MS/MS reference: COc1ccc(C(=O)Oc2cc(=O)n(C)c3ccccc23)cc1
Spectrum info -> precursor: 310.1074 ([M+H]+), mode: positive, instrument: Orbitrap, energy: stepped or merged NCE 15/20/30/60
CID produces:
strong (>30%): 135.0436
medium (5-30%): 310.1073 125.0592 95.0486
weak (<5%): 92.0252 79.0538
